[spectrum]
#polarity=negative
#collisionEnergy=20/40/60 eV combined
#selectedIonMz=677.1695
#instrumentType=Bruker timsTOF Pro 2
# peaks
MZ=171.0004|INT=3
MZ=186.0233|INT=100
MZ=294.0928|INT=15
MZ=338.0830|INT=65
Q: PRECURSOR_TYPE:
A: [2M-H]-
Q: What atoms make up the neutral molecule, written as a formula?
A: C14H17N3O5S
Q: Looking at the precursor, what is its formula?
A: C28H33N6O10S2-
Q: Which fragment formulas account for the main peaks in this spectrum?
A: 186.0233 C7H8NO3S-
Q: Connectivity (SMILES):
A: CCc1cc(CNS(=O)(=O)c2ccc(OC)c(C(=O)O)c2)[nH]n1
